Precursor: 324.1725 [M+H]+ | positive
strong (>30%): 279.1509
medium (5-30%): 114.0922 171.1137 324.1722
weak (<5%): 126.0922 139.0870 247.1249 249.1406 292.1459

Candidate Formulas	C16H22FN3O3 (+2.2 ppm), C14H27FNO4P (-2.9 ppm), C11H23ClFN7O (+4.8 ppm), C16H22F5N (-6.2 ppm), C9H19F2N9O2 (+7.0 ppm); 29 CHNOPSFCl formulas within 10 ppm
Formula	C16H22FN3O3
Smiles	COCC1(C(N)=O)CCCN1CC(=O)NCc1ccccc1F
Instrument	Bruker timsTOF Pro 2
Collision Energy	20 eV
Ccs	176.2
